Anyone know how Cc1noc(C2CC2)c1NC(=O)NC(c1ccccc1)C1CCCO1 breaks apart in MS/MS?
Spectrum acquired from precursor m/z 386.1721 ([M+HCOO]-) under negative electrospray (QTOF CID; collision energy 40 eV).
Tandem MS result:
77.039 | 11% <C6H5->; 96.046 | 16% <C5H6NO->; 98.061 | 24% <C5H8NO->; 129.071 | 100% <C10H9->; 139.051 | 3% <C6H7N2O2->; 146.097 | 12% <C10H12N->; 157.054 | 8% <C10H7NO->; 158.097 | 2% <C11H12N->; 164.058 | 4%; 176.108 | 36% <C11H14NO->; 184.074 | 3%; 185.072 | 2% <C11H9N2O->; 199.086 | 5% <C12H11N2O->; 202.087 | 58% <C12H12NO2->; 299.141 | 9% <C17H19N2O3->
